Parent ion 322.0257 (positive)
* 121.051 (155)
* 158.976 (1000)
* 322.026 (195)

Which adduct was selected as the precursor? [M+H]+
Neutral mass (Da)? 321.0184
Formula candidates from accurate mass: C13H9Cl2N5O (0.0 ppm), C10H9ClF5NO3 (-2.1 ppm), C10H8N7O2PS (-4.2 ppm), C9HF2N9O3 (+4.3 ppm); 44 CHNOPSFCl formulas within 5 ppm
State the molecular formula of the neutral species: C13H9Cl2N5O
Product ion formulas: 158.976 C7H5Cl2+; 121.051 C5H5N4+
Identify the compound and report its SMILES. O=C(NCc1ccc(Cl)cc1Cl)c1ccc2nncn2n1
Instrument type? Orbitrap ID-X
Which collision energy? NCE 30
